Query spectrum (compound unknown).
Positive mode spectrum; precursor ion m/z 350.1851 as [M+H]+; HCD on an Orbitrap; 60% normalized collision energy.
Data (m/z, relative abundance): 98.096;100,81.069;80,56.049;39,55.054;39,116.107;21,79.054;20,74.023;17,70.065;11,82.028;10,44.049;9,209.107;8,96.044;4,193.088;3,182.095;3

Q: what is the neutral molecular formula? C21H23N3O2. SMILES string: CC1CCC(O)CN1C(=O)Nc1c(-c2ccccc2)[nH]c2ccccc12.
